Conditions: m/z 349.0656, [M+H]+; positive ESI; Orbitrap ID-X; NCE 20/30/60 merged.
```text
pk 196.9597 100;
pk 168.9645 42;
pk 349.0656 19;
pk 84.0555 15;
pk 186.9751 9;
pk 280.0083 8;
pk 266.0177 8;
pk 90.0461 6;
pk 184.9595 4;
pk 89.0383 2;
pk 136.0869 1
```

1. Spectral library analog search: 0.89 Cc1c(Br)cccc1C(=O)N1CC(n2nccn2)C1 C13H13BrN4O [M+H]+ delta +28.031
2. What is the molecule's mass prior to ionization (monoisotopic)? 348.0586
3. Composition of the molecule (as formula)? C15H17BrN4O
4. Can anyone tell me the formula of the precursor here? C15H18BrN4O+
5. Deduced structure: Cc1ccc(Br)cc1C(=O)N1CCCC1c1nncn1C
